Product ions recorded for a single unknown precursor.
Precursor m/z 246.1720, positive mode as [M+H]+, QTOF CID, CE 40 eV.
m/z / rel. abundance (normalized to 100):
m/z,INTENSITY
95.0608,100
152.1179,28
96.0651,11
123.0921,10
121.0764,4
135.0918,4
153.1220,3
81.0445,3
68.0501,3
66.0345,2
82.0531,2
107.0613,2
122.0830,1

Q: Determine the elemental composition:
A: C13H19N5
Q: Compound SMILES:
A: Cc1n[nH]cc1CNCC1CCc2nccn2C1
